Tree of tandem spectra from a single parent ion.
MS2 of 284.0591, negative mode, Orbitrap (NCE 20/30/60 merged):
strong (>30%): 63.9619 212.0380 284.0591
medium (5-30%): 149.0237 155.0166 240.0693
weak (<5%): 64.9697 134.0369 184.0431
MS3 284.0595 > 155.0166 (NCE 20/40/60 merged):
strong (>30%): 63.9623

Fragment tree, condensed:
C12H14NO5S- -(C5H7NO3)-> C7H7O2S-
{"adduct": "[M-H]-", "formula": "C12H15NO5S", "smiles": "O=C(O)c1cccc(CS(=O)(=O)N2CCC(O)C2)c1"}
